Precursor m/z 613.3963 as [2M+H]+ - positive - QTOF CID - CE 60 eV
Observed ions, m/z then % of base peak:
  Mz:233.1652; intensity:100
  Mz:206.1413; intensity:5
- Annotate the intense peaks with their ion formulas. 233.1652 C14H21N2O+, 206.1413 C12H18N2O+
- Based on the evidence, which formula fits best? C17H26N2O3
- Predicted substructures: ester, amide, aniline nitrogen, benzene ring
- Translate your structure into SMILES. CCOC(=O)C(C)Nc1ccc(C)c(NC(=O)C(C)(C)C)c1
